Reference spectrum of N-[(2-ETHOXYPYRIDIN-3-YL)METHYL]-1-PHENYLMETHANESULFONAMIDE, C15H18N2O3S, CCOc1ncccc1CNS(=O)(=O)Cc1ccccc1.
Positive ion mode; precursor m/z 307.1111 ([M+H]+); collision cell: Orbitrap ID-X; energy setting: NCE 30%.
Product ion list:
mz,intensity,formula
91.054,57,C7H7+
108.044,100,C6H6NO+
108.080,7,C7H10N+
123.055,2,C6H7N2O+
136.075,9,C8H10NO+
153.011,2,C6H5N2OS+
